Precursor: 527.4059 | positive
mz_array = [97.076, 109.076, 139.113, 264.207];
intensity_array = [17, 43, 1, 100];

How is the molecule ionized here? [2M+H]+
Monoisotopic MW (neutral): 263.1998
Formula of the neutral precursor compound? C15H25N3O
Annotated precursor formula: C30H51N6O2+
Putative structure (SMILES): Cc1n[nH]c(C)c1CNC(=O)CC1CCCCC1C
MS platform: Bruker timsTOF Pro 2
Energy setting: stepped 20/40/60 eV
CCS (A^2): 234.4
